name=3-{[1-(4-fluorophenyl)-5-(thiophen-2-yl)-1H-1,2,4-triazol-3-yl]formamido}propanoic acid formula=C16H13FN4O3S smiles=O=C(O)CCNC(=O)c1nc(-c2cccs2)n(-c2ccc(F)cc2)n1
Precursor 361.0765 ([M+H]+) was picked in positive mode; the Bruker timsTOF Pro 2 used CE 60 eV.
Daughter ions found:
dominant | 83.030, 95.030 [C6H4F+], 135.036
intermediate | 108.026, 123.036, 135.002, 272.030 [C13H7FN3OS+]
minor | 107.030
